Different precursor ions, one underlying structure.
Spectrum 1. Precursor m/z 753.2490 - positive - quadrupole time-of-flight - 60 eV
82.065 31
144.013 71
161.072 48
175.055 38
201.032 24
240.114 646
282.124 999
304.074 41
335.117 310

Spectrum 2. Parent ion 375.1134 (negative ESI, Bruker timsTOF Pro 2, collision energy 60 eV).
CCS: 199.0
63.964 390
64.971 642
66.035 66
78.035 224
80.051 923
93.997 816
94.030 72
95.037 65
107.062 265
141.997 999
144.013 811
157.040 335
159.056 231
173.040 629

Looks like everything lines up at 376.1209 from 753.2490 as [2M+H]+, 376.1207 from 375.1134 as [M-H]- neutral.
Q: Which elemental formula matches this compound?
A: C17H20N4O4S
Q: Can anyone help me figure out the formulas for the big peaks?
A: from the [2M+H]+ precursor, 335.117 C15H19N4O3S+; 282.124 C16H16N3O2+; 240.114 C14H14N3O+; 161.072 C9H9N2O+; 144.013 C5H6NO2S+
Q: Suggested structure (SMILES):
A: CNS(=O)(=O)c1cc(C(=O)Nc2ccc3c(c2)CCN3C(C)=O)n(C)c1
Q: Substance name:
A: N-(1-acetyl-2,3-dihydro-1H-indol-5-yl)-1-methyl-4-(methylsulfamoyl)-1H-pyrrole-2-carboxamide
